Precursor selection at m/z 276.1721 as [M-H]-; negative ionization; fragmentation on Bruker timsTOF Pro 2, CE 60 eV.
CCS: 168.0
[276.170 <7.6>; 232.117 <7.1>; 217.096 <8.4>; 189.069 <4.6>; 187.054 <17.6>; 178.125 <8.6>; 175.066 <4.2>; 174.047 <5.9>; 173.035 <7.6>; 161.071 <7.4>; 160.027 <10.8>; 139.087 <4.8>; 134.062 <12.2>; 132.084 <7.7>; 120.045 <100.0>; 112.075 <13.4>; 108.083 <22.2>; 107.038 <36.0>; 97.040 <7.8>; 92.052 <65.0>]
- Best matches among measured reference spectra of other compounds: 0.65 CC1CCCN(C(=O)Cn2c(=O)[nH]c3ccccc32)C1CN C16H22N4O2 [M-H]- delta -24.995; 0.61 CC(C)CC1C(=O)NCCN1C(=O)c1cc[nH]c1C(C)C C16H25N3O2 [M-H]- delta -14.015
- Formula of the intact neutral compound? C15H23N3O2
- Ion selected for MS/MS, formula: C15H22N3O2-
- Key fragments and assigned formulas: 120.045 C7H6NO-; 107.038 C6H5NO-; 92.052 C6H6N-
- Annotation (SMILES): CCCc1[nH]ccc1C(=O)N1CCNC(=O)C1C(C)C
